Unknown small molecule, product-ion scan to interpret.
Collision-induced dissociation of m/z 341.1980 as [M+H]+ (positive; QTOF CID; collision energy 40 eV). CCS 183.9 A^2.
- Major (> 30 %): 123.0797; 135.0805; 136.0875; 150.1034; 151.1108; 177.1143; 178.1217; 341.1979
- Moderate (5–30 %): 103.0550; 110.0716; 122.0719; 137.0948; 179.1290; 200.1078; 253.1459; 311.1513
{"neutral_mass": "340.1899", "precursor_ion": "C19H25N4O2+", "fragments": "178.1217 C11H16NO+, 177.1143 C9H13N4+, 136.0875 C7H10N3+, 135.0805 C9H11O+, 123.0797 C8H11O+", "formula": "C19H24N4O2", "groups": "amide, methoxy, aniline nitrogen, benzene ring, piperazine, pyrimidine", "smiles": "COC(C)(C(=O)N1CCN(c2ccnc(C)n2)CC1)c1ccccc1"}
